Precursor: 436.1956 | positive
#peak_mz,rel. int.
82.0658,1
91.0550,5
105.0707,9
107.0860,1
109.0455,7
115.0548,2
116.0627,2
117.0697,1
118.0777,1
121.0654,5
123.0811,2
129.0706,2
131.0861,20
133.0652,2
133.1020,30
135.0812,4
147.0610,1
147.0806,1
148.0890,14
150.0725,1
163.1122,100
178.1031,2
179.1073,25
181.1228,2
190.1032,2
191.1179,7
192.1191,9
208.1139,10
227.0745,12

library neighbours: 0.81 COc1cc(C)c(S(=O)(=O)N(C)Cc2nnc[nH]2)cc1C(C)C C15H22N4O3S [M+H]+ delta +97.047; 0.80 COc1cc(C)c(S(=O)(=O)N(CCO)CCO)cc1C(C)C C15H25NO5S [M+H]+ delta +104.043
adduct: [M+H]+
neutral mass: 435.1880
candidate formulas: C23H30FNO4S (+0.8 ppm), C24H23F2N5O (+2.9 ppm), C21H33ClF2NO2P (-5.1 ppm), C21H36Cl2NO2P (+5.2 ppm), C11H30FN9O4S2 (+8.5 ppm); 141 CHNOPSFCl formulas within 10 ppm
formula: C23H30FNO4S
diagnostic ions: 109.0455 = fluorobenzyl
rdbe: 9
smiles: COc1cc(C)c(S(=O)(=O)N2CCC(CO)(Cc3ccc(F)cc3)C2)cc1C(C)C
instrument: Bruker timsTOF Pro 2
collision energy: 40 eV
ccs: 201.6
